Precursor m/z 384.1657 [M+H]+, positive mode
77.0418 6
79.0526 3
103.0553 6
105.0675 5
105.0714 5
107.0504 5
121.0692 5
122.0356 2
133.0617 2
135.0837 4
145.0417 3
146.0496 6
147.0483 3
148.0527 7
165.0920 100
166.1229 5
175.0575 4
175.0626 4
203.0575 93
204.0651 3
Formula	C19H21N5O4
Fragments	203.0575 C9H7N4O2+; 165.0920 C10H13O2+; 148.0527 C7H6N3O+
Smiles	COc1ccc(C(C)NC(=O)c2cnn(-c3ccc(=O)[nH]n3)c2C)c(OC)c1
Instrument	Bruker timsTOF Pro 2
Collision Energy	20/40/60 eV combined
Ccs	277.2
